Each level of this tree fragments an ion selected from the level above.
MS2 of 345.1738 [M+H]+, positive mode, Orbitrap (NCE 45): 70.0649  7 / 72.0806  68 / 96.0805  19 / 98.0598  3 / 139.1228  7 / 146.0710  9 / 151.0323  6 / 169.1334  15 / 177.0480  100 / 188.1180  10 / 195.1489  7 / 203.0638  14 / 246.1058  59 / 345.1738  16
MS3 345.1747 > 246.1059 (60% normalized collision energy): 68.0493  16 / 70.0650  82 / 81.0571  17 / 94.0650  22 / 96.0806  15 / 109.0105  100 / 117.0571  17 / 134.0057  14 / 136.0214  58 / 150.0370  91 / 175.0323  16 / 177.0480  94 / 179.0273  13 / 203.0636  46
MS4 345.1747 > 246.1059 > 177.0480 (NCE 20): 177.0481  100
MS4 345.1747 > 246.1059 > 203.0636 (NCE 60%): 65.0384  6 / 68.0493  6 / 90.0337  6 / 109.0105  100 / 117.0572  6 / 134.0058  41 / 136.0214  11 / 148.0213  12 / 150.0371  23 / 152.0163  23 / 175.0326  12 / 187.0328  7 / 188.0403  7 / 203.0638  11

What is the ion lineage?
C18H25N4OS+ -(C5H9NO)-> C13H16N3S+ -(C4H7N)-> C9H9N2S+
C18H25N4OS+ -(C5H9NO)-> C13H16N3S+ -(C2H5N)-> C11H11N2S+
1. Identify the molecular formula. C18H24N4OS
2. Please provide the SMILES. CC(C)N1CCC(N2CCN(c3nc4ccccc4s3)CC2)C1=O
